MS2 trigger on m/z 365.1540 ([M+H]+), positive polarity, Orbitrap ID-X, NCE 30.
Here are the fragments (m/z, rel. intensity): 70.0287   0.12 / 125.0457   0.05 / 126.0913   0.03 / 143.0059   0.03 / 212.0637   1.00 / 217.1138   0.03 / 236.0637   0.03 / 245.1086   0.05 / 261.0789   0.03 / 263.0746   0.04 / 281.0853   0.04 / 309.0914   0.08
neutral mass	364.1466
precursor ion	C18H23ClFN4O+
formula	C18H22ClFN4O
smiles	CC(C)(C)n1cc(C(=O)N2CCCC2Cc2c(F)cccc2Cl)nn1
